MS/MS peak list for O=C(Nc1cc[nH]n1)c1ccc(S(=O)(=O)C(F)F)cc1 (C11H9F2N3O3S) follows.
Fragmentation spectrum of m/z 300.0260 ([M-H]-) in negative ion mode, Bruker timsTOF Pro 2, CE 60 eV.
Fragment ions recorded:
high, >30%: 108.021 [C4H2N3O-]. mid, 5-30%: 76.033,184.052 [C10H6N3O-],185.059 [C10H7N3O-].
